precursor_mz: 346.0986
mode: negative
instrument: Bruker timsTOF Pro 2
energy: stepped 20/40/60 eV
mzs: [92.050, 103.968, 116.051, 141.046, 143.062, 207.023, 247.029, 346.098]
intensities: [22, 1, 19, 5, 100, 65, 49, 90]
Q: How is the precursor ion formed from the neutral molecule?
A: [M-H]-
Q: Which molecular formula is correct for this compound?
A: C15H17N5O3S
Q: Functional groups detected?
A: aniline nitrogen, sulfonamide, benzene ring, pyrazole
Q: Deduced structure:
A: CC(C)(C)c1nc(NS(=O)(=O)c2cnn(-c3ccccc3)c2)no1
